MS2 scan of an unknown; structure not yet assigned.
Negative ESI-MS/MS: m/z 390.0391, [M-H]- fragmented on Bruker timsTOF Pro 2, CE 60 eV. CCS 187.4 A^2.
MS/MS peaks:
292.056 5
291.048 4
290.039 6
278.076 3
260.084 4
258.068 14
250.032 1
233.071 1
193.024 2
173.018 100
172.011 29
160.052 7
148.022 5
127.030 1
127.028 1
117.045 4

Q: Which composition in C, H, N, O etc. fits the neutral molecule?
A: C17H14FN3O3S2
Q: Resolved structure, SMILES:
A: CS(=O)(=O)Nc1ccccc1C(=O)Nc1nc(-c2ccccc2F)cs1
